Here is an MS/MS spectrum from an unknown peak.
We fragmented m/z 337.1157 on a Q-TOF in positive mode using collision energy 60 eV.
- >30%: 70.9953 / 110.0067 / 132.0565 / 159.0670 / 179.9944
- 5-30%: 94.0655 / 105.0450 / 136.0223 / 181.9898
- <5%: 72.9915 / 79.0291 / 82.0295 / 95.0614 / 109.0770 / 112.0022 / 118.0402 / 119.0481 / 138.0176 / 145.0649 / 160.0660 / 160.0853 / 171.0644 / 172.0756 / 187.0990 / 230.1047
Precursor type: [M+H]+. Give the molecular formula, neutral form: C15H20N4OS2. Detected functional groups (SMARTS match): amide, secondary amine, tertiary amine, piperidine, thiophene, thiazole. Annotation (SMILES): NC(=O)CN1CCC(NCc2cnc(-c3cccs3)s2)CC1.
